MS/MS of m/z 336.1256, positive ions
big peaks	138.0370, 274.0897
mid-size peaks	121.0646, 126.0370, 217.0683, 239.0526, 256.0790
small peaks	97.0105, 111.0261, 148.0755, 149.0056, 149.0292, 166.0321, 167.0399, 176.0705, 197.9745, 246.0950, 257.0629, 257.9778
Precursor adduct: [M+H]+. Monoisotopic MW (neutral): 335.1191. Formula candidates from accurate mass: C12H22ClN5O2S (+0.1 ppm), C18H22FNS2 (+1.7 ppm), C17H21NO4S (-2.4 ppm); 31 CHNOPSFCl formulas within 5 ppm. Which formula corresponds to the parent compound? C17H21NO4S. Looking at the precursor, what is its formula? C17H22NO4S+. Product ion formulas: 274.0897 C15H16NO2S+, 256.0790 C15H14NOS+, 167.0399 C8H9NOS+, 166.0321 C8H8NOS+, 138.0370 C7H8NS+, 126.0370 C6H8NS+, 121.0646 C8H9O+, 111.0261 C6H7S+. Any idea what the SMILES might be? Cc1ccccc1OCC(=O)NCC(OCCO)c1ccsc1. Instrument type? Orbitrap ID-X. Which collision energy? 20% (normalized).
